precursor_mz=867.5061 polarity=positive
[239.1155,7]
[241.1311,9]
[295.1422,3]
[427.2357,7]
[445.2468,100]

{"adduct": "[2M+Na]+", "neutral_mass": "422.2569", "formula": "C26H34N2O3", "precursor_ion": "C52H68N4NaO6+", "smiles": "Cc1cc(OC(C)C(=O)N2CCC(C(=O)NCc3ccccc3)CC2)ccc1C(C)C", "instrument": "Bruker timsTOF Pro 2", "collision_energy": "60 eV", "ccs": "290.7"}
